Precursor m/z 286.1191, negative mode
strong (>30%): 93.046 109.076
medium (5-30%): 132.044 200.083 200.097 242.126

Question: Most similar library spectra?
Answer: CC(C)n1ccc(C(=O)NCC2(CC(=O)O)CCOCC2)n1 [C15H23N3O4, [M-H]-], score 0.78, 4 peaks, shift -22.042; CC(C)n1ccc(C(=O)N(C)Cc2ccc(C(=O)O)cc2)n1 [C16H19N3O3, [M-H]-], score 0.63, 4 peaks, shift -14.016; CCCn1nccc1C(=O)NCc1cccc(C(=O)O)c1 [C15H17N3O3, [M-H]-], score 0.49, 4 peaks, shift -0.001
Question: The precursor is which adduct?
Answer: [M-H]-
Question: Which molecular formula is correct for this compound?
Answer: C15H17N3O3
Question: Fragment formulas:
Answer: 242.126 C14H16N3O-; 132.044 C8H6NO-; 109.076 C6H9N2-; 93.046 C5H5N2-
Question: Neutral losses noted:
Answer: CO2 (carbon dioxide) to 242.126
Question: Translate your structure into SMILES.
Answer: CC(C)n1ccc(C(=O)Nc2ccccc2CC(=O)O)n1
Question: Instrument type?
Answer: Bruker timsTOF Pro 2
Question: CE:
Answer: 40 eV
Question: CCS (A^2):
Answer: 258.2
